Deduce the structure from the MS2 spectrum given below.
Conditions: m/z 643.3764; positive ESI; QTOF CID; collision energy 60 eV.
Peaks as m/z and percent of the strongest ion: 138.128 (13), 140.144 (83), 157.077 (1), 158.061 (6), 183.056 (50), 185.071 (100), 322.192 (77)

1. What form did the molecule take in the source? [2M+H]+
2. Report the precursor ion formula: C40H47N6O2+
3. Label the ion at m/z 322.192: C20H24N3O+
4. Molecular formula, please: C20H23N3O
5. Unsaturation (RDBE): 11
6. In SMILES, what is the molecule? O=C(c1ccccc1-c1cncnc1)N1CCC2(CCCCC2)C1
7. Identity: 2-[2-(pyrimidin-5-yl)benzoyl]-2-azaspiro[4.5]decane
